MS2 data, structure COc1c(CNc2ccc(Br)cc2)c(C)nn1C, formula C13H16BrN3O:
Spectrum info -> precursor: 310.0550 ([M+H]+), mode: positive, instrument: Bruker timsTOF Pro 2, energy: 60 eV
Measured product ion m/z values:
```
MZ=124.0639|INT=999
MZ=98.0608|INT=354
MZ=104.0501|INT=289
MZ=139.0872|INT=248
MZ=111.0566|INT=234
MZ=123.0559|INT=205
MZ=109.0404|INT=194
MZ=112.0639|INT=184
MZ=105.0571|INT=183
MZ=183.9763|INT=182
MZ=95.0610|INT=180
MZ=96.0686|INT=130
```
